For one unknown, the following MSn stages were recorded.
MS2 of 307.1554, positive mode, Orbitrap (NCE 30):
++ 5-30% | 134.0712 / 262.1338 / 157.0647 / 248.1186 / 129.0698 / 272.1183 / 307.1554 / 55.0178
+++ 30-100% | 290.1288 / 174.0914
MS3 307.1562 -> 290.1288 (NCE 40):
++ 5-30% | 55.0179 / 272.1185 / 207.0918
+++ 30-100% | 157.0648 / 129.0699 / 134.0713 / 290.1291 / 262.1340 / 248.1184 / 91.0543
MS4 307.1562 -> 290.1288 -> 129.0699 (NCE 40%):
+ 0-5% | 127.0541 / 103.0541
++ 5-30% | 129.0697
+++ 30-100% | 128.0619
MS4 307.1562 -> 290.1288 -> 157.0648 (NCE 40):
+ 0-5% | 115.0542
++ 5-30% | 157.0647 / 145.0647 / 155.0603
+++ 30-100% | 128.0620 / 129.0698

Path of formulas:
C18H19N4O+ -(H3N)-> C18H16N3O+ -(C8H7N3O)-> C10H9+
C18H19N4O+ -(H3N)-> C18H16N3O+ -(C7H7N3)-> C11H9O+
Q: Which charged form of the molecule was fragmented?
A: [M+H]+
Q: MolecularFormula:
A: C18H18N4O
Q: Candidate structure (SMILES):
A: Cc1cc(NC2CCC(=O)NC2c2ccccc2)ncc1C#N
Q: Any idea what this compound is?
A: rac-4-methyl-6-{[(2R,3S)-6-oxo-2-phenylpiperidin-3-yl]amino}pyridine-3-carbonitrile
